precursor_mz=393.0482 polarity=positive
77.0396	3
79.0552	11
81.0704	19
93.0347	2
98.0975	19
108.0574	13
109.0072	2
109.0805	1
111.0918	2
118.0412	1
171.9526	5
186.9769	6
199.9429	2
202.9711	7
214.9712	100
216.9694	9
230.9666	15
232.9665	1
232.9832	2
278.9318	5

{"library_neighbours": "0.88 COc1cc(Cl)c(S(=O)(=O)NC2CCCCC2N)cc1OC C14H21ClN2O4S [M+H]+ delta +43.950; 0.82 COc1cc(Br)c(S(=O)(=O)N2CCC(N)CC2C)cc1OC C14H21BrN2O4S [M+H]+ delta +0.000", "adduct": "[M+H]+", "formula": "C14H21BrN2O4S", "smiles": "COc1cc(Br)c(S(=O)(=O)NC2CCCC2CN)cc1OC", "instrument": "Bruker timsTOF Pro 2", "collision_energy": "40 eV", "ccs": "182.6"}
